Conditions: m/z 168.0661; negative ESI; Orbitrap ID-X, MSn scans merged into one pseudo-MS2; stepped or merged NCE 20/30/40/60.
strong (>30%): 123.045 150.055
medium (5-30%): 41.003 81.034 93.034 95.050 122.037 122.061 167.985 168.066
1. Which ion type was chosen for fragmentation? [M-H]-
2. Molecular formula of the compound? C8H11NO3
3. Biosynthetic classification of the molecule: Alkaloids > Tyrosine alkaloids
4. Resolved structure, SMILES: NCC(O)c1ccc(O)c(O)c1
5. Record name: norepinephrine
6. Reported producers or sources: Vicia faba, Portulaca oleracea, Homo sapiens and others
